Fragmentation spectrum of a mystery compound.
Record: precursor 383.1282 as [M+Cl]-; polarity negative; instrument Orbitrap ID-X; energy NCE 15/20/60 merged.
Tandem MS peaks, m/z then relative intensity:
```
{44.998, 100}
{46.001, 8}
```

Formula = C20H20N4O2
Rdbe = 13
Smiles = O=C(NC1CC(Cn2cccn2)C1)c1ccc(Oc2cccnc2)cc1
